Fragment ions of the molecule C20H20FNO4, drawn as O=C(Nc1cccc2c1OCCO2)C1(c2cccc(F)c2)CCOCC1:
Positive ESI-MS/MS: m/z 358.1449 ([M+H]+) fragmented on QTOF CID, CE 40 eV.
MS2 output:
+++ (> 30 %) at m/z 179.0873 [C11H12FO+], 161.0767 [C11H10F+], 149.0766 [C10H10F+], 135.0613 [C9H8F+], 109.0456 [C7H6F+].
++ (5–30 %) at m/z 152.0714, 146.0535 [C10H7F+], 123.0609 [C8H8F+].
